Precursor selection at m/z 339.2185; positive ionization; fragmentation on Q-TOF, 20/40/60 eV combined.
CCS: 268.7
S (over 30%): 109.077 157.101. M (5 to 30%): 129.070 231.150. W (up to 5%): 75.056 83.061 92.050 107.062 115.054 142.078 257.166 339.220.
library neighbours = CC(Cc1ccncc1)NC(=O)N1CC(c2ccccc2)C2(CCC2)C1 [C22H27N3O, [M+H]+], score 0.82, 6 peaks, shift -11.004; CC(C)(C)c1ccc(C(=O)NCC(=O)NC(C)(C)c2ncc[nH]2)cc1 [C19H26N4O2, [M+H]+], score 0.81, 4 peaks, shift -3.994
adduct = [M+H]+
formula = C20H26N4O
smiles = CC(c1cnn(C)c1)N(C)C(=O)NC1CC2CCCc3cccc1c32
name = 3-(1,2,2a,3,4,5-hexahydroacenaphthylen-1-yl)-1-methyl-1-[1-(1-methyl-1H-pyrazol-4-yl)ethyl]urea
